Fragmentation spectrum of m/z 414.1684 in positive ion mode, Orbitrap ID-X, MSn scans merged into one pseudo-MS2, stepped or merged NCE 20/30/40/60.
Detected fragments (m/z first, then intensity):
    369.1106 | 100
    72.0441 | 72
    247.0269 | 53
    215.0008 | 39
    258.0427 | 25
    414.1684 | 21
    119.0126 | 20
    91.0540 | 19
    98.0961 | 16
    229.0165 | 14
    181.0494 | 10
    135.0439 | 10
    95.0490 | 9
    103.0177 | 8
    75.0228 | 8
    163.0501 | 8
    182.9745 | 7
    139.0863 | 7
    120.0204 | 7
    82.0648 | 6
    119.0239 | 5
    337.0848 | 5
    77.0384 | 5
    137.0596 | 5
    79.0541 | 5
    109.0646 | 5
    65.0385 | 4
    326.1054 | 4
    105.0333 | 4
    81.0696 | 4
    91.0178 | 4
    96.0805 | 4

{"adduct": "[M+H]+", "formula": "C18H27N3O6S", "smiles": "COC(=O)c1ccc(OC)c(S(=O)(=O)NCC2CCN(C(=O)N(C)C)CC2)c1"}
